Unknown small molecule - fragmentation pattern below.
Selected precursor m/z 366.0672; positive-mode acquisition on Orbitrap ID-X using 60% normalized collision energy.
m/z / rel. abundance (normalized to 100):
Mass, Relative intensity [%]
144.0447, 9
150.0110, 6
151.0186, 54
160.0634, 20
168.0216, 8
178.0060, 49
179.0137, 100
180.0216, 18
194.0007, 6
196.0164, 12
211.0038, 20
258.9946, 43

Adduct [M+H]+ -> M = 366.0672 - 1.0073 = 365.0599 Da
formula_candidates=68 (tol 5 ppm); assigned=C16H16ClN3O3S; error=-0.5 ppm; rdbe=10
Main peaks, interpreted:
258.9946 C9H8ClN2O3S+, loss of C7H9N
180.0216 C9H7ClNO+, loss of C7H10N2O2S
178.0060 C9H5ClNO+, loss of C7H12N2O2S
150.0110 C8H5ClN+, loss of C8H12N2O3S
144.0447 C9H6NO+, loss of C7H11ClN2O2S
Identity: BIDD:GT0410, C16H16ClN3O3S, structure c1cccc(C)c1N1C(=O)c2cc(S(N)(=O)=O)c(Cl)cc2NC1C.
